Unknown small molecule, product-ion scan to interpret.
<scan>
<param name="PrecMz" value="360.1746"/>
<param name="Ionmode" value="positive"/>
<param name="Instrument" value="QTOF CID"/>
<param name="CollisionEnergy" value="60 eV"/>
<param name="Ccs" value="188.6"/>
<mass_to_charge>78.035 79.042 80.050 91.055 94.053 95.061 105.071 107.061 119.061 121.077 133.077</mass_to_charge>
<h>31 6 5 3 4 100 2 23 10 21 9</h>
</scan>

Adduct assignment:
[M+H]+
State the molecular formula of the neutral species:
C19H25N3O2S
Give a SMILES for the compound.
CCC(C)c1ccc(S(=O)(=O)N2CCN(c3ccccn3)CC2)cc1
